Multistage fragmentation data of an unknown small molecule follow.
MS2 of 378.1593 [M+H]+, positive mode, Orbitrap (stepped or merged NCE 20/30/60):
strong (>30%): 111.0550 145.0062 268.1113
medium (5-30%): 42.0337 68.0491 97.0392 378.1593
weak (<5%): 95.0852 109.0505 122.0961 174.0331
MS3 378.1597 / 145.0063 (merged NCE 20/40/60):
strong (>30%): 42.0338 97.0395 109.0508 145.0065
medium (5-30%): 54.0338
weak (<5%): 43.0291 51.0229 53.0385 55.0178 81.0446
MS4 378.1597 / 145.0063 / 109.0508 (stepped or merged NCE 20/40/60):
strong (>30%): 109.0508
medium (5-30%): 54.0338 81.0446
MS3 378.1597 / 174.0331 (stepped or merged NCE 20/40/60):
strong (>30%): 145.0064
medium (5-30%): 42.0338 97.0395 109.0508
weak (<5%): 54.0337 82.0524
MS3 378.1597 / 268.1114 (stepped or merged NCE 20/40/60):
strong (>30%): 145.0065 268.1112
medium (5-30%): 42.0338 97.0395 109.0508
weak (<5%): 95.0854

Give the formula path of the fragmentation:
C17H24N5O3S+, minus C13H19N3O gives C4H5N2O2S+
C17H24N5O3S+, minus C12H16N2O gives C5H8N3O2S+
C17H24N5O3S+, minus C5H6N2O gives C12H18N3O2S+
- Which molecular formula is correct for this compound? C17H23N5O3S
- 2D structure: Cc1ccnc(OCC23CCCC2CN(S(=O)(=O)c2cnn(C)c2)C3)n1
